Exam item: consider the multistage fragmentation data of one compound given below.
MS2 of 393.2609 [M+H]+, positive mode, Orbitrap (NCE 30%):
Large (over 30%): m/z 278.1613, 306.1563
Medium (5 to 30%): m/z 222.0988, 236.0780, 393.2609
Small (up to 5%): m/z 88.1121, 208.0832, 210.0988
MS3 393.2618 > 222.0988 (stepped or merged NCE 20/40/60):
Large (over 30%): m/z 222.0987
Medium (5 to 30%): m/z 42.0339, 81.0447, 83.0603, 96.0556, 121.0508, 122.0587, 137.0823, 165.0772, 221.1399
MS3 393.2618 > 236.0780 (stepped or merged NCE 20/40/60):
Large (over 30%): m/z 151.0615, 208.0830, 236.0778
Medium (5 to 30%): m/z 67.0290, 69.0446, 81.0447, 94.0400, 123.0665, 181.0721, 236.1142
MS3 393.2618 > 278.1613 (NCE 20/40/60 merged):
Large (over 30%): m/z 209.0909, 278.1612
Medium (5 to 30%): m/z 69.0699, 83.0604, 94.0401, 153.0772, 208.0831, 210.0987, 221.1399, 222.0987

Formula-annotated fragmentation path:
C19H33N6O3+ -(C10H21NO)-> C9H12N5O2+
C19H33N6O3+ -(C10H23N)-> C9H10N5O3+
C19H33N6O3+ -(C6H13NO)-> C13H20N5O2+
FORMULA: C19H32N6O3
SMILES: CC(C)CCNC(=O)Cn1c(NCCC(C)C)nc2c1c(=O)n(C)c(=O)n2C
